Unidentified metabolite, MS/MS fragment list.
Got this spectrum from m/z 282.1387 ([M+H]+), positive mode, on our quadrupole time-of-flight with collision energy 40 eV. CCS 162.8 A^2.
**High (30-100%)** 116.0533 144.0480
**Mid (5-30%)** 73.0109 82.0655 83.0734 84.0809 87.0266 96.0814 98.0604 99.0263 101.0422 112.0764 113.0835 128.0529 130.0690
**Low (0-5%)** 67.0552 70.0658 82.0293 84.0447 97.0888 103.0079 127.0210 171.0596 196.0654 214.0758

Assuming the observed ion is [M+H]+, M is 282.1387 - 1.0073 = 281.1314 Da.
Accurate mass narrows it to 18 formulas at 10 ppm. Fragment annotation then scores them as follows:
C12H19N5OS +1.4 ppm, 99%
C9H20FN5O2S -2.7 ppm, 97%
C10H24N3O2PS -4.5 ppm, 97%
C11H24ClN3OS -5.1 ppm, 95%
C11H23NO5S +6.2 ppm, 96%
Top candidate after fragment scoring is C12H19N5OS at +1.4 ppm with RDBE 6.
Which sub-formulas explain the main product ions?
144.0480 C6H10NOS+, loss of C6H10N4
116.0533 C5H10NS+, loss of C7H10N4O
112.0764 C6H10NO+, loss of C6H10N4S
101.0422 C5H9S+, loss of C7H11N5O
99.0263 C5H7S+, loss of C7H13N5O
84.0809 C5H10N+, loss of C7H10N4OS
82.0655 C5H8N+, loss of C7H12N4OS
Cleaved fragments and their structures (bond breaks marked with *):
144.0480 *SC1CCCCNC1=O
112.0764 *C1CCCCNC1=O
With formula C12H19N5OS, the structure that explains the spectrum is O=C1NCCCCC1Sc1nnnn1C1CCCC1.
